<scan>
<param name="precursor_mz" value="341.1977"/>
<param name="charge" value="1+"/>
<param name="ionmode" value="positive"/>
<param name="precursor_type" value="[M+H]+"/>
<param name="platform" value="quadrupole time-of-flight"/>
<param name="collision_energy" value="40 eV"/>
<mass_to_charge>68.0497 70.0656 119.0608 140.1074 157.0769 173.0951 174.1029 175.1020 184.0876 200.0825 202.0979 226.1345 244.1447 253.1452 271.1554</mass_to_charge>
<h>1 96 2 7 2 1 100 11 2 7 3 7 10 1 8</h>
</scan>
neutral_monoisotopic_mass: 340.1899. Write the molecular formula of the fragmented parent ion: C19H25N4O2+. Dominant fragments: 175.1020 C11H13NO+; 174.1029 C10H12N3+; 70.0656 C4H8N+. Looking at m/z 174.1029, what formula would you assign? C10H12N3+. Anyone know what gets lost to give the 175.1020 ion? C8H12N3O. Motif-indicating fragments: 70.0656 = pyrrolinium (proline/pyrrolidine immonium). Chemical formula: C19H24N4O2. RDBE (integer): 10. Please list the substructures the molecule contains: amide; benzene ring; pyrrolidine; imidazole. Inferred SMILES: c1(-c2ccc(NC(=O)C3CCCN3C(=O)CCC)cc2)ncc(C)[nH]1. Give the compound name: 1-butanoyl-N-[4-(5-methyl-1H-imidazol-2-yl)phenyl]pyrrolidine-2-carboxamide.
